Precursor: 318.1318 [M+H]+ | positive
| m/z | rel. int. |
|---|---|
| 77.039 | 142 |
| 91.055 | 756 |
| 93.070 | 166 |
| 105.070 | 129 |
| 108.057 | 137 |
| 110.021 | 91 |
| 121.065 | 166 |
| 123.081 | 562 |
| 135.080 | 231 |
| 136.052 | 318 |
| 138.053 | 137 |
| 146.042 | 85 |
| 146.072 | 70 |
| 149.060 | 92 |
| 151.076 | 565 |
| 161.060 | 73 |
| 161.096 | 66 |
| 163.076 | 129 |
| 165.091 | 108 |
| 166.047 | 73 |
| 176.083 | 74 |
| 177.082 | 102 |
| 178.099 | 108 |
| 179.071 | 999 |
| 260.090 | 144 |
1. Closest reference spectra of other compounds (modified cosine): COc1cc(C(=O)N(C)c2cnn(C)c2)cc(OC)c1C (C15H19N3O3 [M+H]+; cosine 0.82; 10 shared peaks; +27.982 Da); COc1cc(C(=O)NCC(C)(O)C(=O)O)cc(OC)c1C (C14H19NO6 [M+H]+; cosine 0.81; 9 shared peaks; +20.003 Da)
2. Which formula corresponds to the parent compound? C15H18F3NO3
3. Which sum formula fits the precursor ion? C15H19F3NO3+
4. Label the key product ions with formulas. 179.071 C10H11O3+; 151.076 C9H11O2+; 136.052 C8H8O2+; 123.081 C8H11O+; 91.055 C7H7+
5. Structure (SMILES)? C=CCN(CC(F)(F)F)C(=O)c1cc(OC)c(C)c(OC)c1
6. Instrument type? Bruker timsTOF Pro 2
7. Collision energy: 40 eV
8. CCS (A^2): 168.4
